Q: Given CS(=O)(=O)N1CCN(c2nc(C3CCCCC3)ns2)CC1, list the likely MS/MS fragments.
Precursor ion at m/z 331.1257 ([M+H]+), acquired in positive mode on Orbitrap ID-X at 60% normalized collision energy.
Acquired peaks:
strong (>30%): 59.9903 [CH2NS+] 83.0605 [C4H7N2+] 83.0856 [C6H11+] 88.0217 [C3H6NS+] 115.0328 [C4H7N2S+] 142.0690 184.0911 [C8H14N3S+] 195.0265
medium (5-30%): 55.0543 [C4H7+] 81.0700 [C6H9+] 196.0911 [C9H14N3S+] 210.1071 [C10H16N3S+]
